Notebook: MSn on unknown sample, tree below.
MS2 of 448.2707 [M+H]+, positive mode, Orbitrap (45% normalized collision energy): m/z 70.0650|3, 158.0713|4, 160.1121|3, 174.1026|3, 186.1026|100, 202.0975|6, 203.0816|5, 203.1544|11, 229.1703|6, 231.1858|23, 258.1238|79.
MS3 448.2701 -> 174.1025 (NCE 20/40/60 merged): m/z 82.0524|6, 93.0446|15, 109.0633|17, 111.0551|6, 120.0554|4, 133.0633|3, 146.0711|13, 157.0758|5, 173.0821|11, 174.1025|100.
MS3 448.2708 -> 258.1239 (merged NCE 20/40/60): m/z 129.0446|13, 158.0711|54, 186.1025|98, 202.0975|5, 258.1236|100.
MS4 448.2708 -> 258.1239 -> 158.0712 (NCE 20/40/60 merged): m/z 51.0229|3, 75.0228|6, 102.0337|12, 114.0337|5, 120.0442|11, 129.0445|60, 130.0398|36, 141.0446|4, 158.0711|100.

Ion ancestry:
C26H34N5O2+ -(C16H22N2O2)-> C10H12N3+
C26H34N5O2+ -(C12H18N2)-> C14H16N3O2+ -(C5H8O2)-> C9H8N3+
{"formula": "C26H33N5O2", "smiles": "CCOC(=O)c1nc(NCCCN2CCN(c3cc(C)ccc3C)CC2)c2ccccc2n1"}
